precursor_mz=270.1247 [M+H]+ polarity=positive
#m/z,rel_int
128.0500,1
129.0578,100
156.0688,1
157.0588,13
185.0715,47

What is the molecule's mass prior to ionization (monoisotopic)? 269.1164. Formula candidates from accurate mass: C13H20NO3P (-2.4 ppm), C14H20ClNO2 (-3.1 ppm), C15H15N3O2 (+3.7 ppm), C7H20ClN7S (-5.6 ppm), C10H15F4N3O (+8.5 ppm); 19 CHNOPSFCl formulas within 10 ppm. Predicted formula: C15H15N3O2. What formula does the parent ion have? C15H16N3O2+. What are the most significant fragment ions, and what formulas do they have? 185.0715 C11H9N2O+, 129.0578 C9H7N+. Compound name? N-(prop-2-en-1-yl)-2-[(quinolin-4-yl)formamido]acetamide. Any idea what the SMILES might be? C=CCNC(=O)CNC(=O)c1ccnc2ccccc12. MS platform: Bruker timsTOF Pro 2. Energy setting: 40 eV. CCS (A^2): 168.4.
